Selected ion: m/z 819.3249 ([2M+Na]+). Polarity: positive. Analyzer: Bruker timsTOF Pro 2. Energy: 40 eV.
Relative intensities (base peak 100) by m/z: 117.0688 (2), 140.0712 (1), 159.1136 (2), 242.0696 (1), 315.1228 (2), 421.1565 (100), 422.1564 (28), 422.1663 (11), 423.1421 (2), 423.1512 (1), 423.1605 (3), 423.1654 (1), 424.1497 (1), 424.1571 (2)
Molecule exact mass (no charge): 398.1664
From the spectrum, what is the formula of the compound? C22H26N2O3S
What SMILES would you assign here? CC(C)c1ccc2c(c1)C(NC(=O)c1cc3c(c(S(N)(=O)=O)c1)CCC3)CC2
